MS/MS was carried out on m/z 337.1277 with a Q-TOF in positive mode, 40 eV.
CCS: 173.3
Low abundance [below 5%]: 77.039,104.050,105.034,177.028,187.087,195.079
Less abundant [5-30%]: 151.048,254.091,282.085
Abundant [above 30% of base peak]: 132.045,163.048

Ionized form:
[M+H]+
What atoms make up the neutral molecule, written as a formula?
C16H15F3N4O
Q: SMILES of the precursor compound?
C#CCNC(=O)c1ccccc1NCc1nccn1CC(F)(F)F
Identity:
N-(prop-2-yn-1-yl)-2-({[1-(2,2,2-trifluoroethyl)-1H-imidazol-2-yl]methyl}amino)benzamide
